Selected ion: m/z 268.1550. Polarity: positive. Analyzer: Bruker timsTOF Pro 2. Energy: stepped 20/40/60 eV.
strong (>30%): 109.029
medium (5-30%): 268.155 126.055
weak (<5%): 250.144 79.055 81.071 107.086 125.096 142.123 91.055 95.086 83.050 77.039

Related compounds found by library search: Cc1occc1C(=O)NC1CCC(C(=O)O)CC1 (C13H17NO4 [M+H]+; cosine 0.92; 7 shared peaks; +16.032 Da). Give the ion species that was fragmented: [M+H]+. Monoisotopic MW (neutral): 267.1471. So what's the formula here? C14H21NO4. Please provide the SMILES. C1(C(CCO)NC(=O)c2ccoc2C)CCOCC1.
